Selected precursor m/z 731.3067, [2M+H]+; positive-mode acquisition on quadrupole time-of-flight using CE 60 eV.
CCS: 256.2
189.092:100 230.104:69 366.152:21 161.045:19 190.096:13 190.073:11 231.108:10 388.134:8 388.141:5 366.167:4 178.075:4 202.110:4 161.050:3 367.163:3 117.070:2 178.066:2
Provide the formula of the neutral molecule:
C19H19N5O3
Assign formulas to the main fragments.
230.104 C11H12N5O+, 189.092 C12H13O2+, 161.045 C7H5N4O+
SMILES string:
Cc1ccnc2nc(C(=O)N3CCCC3c3ccc4c(c3)OCCO4)nn12
